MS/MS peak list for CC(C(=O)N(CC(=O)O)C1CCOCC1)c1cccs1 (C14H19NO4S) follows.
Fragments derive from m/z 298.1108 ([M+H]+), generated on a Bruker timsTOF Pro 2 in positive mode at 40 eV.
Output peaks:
BEGIN PEAKS
67.0539 (rel. 32) "C5H7+"
77.0374 (rel. 68)
85.0642 (rel. 25) "C5H9O+"
88.0391 (rel. 62) "C3H6NO2+"
111.0270 (rel. 1000) "C6H7S+"
113.0247 (rel. 28) "C5H5O3+"
160.0970 (rel. 23) "C7H14NO3+"
END PEAKS
CCS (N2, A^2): 163.6
